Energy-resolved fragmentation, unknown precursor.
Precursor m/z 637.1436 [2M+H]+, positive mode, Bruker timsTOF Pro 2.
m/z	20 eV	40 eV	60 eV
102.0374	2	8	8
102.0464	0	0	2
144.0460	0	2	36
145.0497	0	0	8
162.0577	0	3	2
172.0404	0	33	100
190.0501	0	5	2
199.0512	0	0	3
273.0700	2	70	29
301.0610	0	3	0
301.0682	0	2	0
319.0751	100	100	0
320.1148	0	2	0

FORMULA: C15H14N2O4S
SMILES: O=C(NC1(C(=O)O)CCSC1)c1cc2ccccc2c(=O)[nH]1
